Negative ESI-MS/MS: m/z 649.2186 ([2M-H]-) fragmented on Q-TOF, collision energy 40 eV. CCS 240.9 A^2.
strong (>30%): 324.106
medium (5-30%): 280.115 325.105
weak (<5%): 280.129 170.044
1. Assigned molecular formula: C16H17F2NO4
2. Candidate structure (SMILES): O=C(c1ccc(C(F)F)cc1)N1CC2COCCC2(C(=O)O)C1
3. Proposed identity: (3aS,7aS)-2-[4-(difluoromethyl)benzoyl]-octahydropyrano[3,4-c]pyrrole-7a-carboxylic acid
